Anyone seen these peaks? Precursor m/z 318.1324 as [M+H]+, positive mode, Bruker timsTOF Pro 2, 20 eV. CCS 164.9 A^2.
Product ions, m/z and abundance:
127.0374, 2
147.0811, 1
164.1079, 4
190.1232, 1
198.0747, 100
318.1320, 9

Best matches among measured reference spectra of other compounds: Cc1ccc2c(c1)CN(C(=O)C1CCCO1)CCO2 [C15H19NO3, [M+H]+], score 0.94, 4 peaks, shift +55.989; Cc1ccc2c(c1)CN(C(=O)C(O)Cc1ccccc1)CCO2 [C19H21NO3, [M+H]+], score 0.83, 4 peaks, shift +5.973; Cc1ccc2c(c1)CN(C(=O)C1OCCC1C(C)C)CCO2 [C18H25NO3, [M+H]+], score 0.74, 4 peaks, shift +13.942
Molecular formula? C15H18F3NO3
Major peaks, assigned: 198.0747 C7H11F3NO2+
Best-matching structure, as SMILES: Cc1ccc2c(c1)CN(C(=O)C(C)OCC(F)(F)F)CCO2
Proposed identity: 1-(7-methyl-2,3,4,5-tetrahydro-1,4-benzoxazepin-4-yl)-2-(2,2,2-trifluoroethoxy)propan-1-one
